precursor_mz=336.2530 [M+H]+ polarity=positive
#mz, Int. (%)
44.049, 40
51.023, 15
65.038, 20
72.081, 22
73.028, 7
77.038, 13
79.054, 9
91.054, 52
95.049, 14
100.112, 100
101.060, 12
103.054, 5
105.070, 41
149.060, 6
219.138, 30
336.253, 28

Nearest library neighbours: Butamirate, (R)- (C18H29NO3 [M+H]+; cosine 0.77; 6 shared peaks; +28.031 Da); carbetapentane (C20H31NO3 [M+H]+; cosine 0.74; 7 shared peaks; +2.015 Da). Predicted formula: C20H33NO3. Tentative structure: O=C(OCCOCCN(CC)CC)C(CC)(CC)c1ccccc1. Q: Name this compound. Oxeladin. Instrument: Orbitrap ID-X, MSn scans merged into one pseudo-MS2. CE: stepped or merged NCE 20/30/40/60.
